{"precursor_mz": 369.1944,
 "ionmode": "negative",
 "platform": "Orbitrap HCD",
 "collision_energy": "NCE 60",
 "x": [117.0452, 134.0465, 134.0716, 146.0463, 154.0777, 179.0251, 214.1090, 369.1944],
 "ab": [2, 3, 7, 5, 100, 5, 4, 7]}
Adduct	[M-H]-
Formula	C18H23FN8
Fragments	214.1090 C11H12N5-
Smiles	CCc1ncnc(N(C)CC2CCN(c3ncnc4nc[nH]c34)CC2)c1F
